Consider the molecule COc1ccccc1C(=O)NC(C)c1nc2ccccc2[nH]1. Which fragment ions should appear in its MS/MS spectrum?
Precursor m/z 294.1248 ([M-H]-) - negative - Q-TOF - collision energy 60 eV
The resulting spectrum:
strong | 143.0621 117.0463
medium | 141.0455
